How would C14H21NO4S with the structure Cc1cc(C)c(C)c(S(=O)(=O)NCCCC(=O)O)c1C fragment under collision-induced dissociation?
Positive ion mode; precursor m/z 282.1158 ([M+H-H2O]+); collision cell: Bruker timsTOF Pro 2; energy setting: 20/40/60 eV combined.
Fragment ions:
large [>30%]: 133.102 [C10H13+]. medium [5-30%]: 77.039 [C6H5+],79.054,91.055,105.070,115.055 [C9H7+],117.071 [C9H9+]. small [<5%]: 93.070,103.054,131.084 [C10H11+],218.155.
